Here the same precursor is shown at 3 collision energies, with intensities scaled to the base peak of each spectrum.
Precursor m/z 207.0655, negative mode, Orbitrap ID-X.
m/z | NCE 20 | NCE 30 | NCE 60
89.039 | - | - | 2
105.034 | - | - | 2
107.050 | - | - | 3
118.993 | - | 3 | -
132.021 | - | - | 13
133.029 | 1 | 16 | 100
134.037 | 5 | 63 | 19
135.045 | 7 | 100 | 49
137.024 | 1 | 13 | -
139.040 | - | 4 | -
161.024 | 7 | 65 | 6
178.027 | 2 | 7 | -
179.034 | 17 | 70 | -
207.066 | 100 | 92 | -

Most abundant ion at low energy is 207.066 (C11H11O4-); at high energy it is 133.029 (C8H5O2-).
Which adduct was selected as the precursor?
[M-H]-
Assign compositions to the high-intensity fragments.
179.034 C9H7O4-; 161.024 C9H5O3-; 135.045 C8H7O2-; 134.037 C8H6O2-; 133.029 C8H5O2-; 132.021 C8H4O2-
What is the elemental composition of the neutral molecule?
C11H12O4
Structure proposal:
CCOC(=O)C=Cc1ccc(O)c(O)c1
Compound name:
Ethyl caffeate
Where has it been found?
Solanum melongena, Vincetoxicum shaanxiense and 14 more
